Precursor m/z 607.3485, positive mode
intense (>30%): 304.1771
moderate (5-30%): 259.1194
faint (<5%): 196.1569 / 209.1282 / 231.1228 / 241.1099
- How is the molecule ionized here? [2M+H]+
- Which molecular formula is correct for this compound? C15H21N5O2
- Peak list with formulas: 304.1771 C15H22N5O2+; 259.1194 C13H15N4O2+
- Candidate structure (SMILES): Cc1nnc2n1CC(CN(C)C)N(C(=O)Cc1ccoc1)C2
- Instrument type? Bruker timsTOF Pro 2
- Collision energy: stepped 20/40/60 eV
- CCS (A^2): 276.8
